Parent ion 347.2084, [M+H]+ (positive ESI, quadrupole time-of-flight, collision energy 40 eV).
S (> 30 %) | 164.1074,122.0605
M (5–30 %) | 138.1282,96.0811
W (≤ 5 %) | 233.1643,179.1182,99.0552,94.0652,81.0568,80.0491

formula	C18H26N4O3
fragments	164.1074 C10H14NO+, 122.0605 C7H8NO+, 96.0811 C6H10N+
smiles	Cc1cc(C(=O)NC2COCC2Oc2cnn(C)c2)c(C)n1C(C)C
name	2,5-dimethyl-N-[(3S,4S)-4-[(1-methyl-1H-pyrazol-4-yl)oxy]oxolan-3-yl]-1-(propan-2-yl)-1H-pyrrole-3-carboxamide
